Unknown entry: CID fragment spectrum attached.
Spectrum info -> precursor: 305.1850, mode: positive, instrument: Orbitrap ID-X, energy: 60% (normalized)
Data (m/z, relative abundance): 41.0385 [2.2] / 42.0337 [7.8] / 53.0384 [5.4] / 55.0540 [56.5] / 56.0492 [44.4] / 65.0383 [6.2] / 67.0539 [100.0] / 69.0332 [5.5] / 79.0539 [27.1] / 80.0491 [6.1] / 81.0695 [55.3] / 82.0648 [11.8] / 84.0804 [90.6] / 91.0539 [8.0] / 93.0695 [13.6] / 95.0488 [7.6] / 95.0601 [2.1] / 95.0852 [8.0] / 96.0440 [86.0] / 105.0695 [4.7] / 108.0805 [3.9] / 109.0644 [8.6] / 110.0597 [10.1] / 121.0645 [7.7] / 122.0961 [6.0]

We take [M+H]+, so the intact neutral weighs 305.1850 - 1.0073 = 304.1777 Da.
How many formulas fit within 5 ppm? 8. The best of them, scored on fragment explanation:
C11H25N6O2P +0.2 ppm, 100%
C10H21FN8O2 +1.9 ppm, 100%
C17H24N2O3 -3.2 ppm, 100%
Parsimony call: C17H24N2O3 (-3.2 ppm, RDBE 7) beats C11H25N6O2P, which covers the fragments equally but needs more heteroatom kinds.
Consistent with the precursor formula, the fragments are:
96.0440 C5H6NO+, loss of C12H19NO2
93.0695 C7H9+, loss of C10H16N2O3
84.0804 C5H10N+, loss of C12H15NO3; tetrahydropyridinium (piperidine type)
82.0648 C5H8N+, loss of C12H17NO3
81.0695 C6H9+, loss of C11H16N2O3
79.0539 C6H7+, loss of C11H18N2O3
67.0539 C5H7+, loss of C12H18N2O3
56.0492 C3H6N+, loss of C14H19NO3
55.0540 C4H7+, loss of C13H18N2O3
Product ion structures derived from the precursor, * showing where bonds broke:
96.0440 *Oc1ccccn1
84.0804 *C1CCN(*)CC1
82.0648 *C1CCN(*)CC1
81.0695 *CC(*)(C)C1CC1
Answer: C17H24N2O3, CC(O)(CC(=O)N1CCC(Oc2ccccn2)CC1)C1CC1
